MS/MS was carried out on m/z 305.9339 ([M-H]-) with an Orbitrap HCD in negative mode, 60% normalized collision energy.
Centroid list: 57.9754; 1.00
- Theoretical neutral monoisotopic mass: 306.9415
- Suggest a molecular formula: C11H6BrN3OS
- Molecular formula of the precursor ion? C11H5BrN3OS-
- Top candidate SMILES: N#Cc1c(-c2ccc(Br)cc2)[nH]c(=S)[nH]c1=O
